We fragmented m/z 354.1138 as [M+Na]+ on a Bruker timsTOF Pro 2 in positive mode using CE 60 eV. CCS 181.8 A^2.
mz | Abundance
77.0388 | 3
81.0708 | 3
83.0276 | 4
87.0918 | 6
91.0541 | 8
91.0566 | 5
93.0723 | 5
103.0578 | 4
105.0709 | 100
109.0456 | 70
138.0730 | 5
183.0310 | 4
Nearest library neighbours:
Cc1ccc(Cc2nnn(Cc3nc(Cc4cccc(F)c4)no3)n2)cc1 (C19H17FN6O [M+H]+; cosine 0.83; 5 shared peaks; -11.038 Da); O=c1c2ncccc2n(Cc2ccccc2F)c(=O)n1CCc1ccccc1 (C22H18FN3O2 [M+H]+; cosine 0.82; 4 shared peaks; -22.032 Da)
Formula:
C18H21NO3S
Elemental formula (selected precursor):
C18H21NNaO3S+
Label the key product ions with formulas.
105.0709 C8H9+, 91.0541 C7H7+, 77.0388 C6H5+
Substructures:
amide, sulfone, benzene ring
Identify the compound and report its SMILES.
c1(C)ccccc1CC(=O)NCCS(=O)(=O)Cc1ccccc1
